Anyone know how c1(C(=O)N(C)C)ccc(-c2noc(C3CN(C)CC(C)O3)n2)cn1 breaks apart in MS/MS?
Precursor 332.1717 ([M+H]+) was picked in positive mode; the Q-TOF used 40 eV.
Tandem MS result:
over 30%: 146.036,118.041,114.093,86.098 | 5 to 30%: 191.094,176.083,136.052,96.082,84.082,70.066 | up to 5%: 160.051,91.030
